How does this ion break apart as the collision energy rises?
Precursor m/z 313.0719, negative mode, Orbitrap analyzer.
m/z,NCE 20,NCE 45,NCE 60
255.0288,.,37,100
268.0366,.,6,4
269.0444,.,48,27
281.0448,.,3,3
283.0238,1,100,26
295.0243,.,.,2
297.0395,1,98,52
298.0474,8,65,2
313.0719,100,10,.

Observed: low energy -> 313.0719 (C17H13O6-) base peak; high energy -> 255.0288 (C14H7O5-) base peak.
- Precursor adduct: [M-H]-
- Top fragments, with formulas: 298.0474 C16H10O6-; 297.0395 C16H9O6-; 283.0238 C15H7O6-; 269.0444 C15H9O5-; 255.0288 C14H7O5-
- Elemental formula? C17H14O6
- Which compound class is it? Phenylpropanoids and polyketides / Flavonoids
- How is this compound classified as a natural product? Shikimates and Phenylpropanoids; Flavonoids
- Identified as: Velutin
- Proposed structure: COc1cc(O)c2c(=O)cc(-c3ccc(O)c(OC)c3)oc2c1
- Organisms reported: Lethedon tannensis, Artemisia gmelinii, among others
